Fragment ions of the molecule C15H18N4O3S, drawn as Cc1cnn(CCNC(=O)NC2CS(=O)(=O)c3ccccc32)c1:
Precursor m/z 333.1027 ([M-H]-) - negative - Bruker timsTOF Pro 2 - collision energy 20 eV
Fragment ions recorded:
182.0283=100
333.1042=48
118.0661=35
144.0461=19
81.0439=6
150.0670=4
183.0412=3
CCS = 188.6
